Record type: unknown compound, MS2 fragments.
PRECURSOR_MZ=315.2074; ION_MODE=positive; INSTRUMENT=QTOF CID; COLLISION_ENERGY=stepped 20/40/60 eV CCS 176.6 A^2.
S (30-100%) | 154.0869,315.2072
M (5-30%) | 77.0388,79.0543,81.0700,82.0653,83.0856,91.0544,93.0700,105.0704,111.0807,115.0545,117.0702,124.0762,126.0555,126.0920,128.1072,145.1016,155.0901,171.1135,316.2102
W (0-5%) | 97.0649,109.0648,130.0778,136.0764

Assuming [M+H]+, what neutral mass results? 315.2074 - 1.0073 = 314.2001 Da.
The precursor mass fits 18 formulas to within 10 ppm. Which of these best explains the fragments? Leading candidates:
C16H27FN2O3 -1.4 ppm, 81%
C19H26N2O2 +2.2 ppm, 90%
C16H30N2O2S -8.5 ppm, 84%
Result: C19H26N2O2 explains the most MS/MS signal at +2.2 ppm, RDBE 8.
Can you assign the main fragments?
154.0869 C8H12NO2+, loss of C11H15N
126.0555 C6H8NO2+, loss of C13H19N
111.0807 C7H11O+, loss of C12H16N2O
93.0700 C7H9+, loss of C12H18N2O2
91.0544 C7H7+, loss of C12H20N2O2
81.0700 C6H9+, loss of C13H18N2O2
77.0388 C6H5+, loss of C13H22N2O2; phenyl
Annotation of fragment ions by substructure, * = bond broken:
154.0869 *C(=O)N1CCC2(CCOC2)C1
111.0807 *CCC1(C*)CCOC1
93.0700 *c1ccccc1C
91.0544 *c1ccccc1C
In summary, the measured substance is Cc1ccccc1C1(CNC(=O)N2CCC3(CCOC3)C2)CC1, of composition C19H26N2O2.
Why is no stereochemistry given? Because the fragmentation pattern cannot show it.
